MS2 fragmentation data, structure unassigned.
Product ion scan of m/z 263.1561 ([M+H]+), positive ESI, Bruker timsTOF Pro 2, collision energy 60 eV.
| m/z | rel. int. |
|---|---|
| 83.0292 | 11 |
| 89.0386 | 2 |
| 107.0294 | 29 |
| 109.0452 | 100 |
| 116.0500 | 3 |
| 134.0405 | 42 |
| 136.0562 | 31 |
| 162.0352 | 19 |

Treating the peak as [M+H]+ leaves a neutral of 263.1561 - 1.0073 = 262.1488 Da.
Within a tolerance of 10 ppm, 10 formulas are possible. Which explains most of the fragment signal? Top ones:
C12H20F2N2O2 -1.8 ppm, 5%
C15H19FN2O +2.6 ppm, 100%
C13H24FO2P -3.7 ppm, 5%
C8H16F2N8 +8.5 ppm, 47%
Fragments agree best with C15H19FN2O, which has 7 rings plus double bonds and a +2.6 ppm error.
Breaking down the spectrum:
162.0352 C9H5FNO+, loss of C6H15N
136.0562 C8H7FN+, loss of C7H13NO
134.0405 C8H5FN+, loss of C7H15NO
116.0500 C8H6N+, loss of C7H14FNO
109.0452 C7H6F+, loss of C8H14N2O; fluorobenzyl
Possible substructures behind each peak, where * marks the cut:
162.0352 *C(=O)c1c[nH]c2cc(F)ccc12
136.0562 *c1c[nH]c2cc(F)ccc12
134.0405 *c1c[nH]c2cc(F)ccc12
116.0500 *c1ccc2c(*)c[nH]c2c1
Pretty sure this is CC(NC(=O)c1c[nH]c2cc(F)ccc12)C(C)(C)C - formula checks out as C15H19FN2O.
